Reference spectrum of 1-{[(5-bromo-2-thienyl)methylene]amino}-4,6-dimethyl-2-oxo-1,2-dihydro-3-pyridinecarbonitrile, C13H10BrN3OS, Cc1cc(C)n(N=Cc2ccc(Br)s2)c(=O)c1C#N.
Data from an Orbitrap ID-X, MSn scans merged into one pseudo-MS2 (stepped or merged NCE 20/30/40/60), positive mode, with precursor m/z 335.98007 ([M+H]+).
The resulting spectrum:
TALL: m/z 187.91629 149.07073 81.98698 108.99783
MEDIUM: m/z 116.93322 104.04928 131.06015 95.04897
